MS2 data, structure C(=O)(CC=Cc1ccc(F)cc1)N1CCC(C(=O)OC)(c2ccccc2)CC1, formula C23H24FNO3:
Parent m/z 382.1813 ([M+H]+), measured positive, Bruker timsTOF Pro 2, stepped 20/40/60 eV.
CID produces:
- 382.182 (100) C23H25FNO3+
- 135.061 (33) C9H8F+
- 160.113 (19) C11H14N+
- 220.134 (19)
- 115.055 (13) C9H7+
- 192.083 (12) C11H11FNO+
- 322.162 (11) C21H21FNO+
- 109.045 (11) C7H6F+
- 133.046 (7) C9H6F+
- 218.118 (5)
- 143.086 (4)
- 158.097 (3)
Collision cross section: 199.0
